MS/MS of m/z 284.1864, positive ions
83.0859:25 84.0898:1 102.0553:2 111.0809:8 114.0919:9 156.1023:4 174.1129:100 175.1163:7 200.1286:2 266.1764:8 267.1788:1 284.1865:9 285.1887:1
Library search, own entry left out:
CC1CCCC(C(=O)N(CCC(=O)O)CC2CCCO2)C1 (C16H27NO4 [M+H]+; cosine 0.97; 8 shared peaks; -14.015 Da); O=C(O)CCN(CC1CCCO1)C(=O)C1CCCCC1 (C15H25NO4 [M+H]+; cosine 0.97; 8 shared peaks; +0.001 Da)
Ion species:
[M+H]+
Candidate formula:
C15H25NO4
Which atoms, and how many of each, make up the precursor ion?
C15H26NO4+
Which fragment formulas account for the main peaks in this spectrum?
266.1764 C15H24NO3+, 174.1129 C8H16NO3+, 156.1023 C8H14NO2+, 114.0919 C6H12NO+, 111.0809 C7H11O+, 83.0859 C6H11+
Structure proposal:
O=C(O)CCN(C(=O)C1CCCCC1)C1CCOCC1
MS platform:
Bruker timsTOF Pro 2
CE:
20 eV
Collision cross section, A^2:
165.3
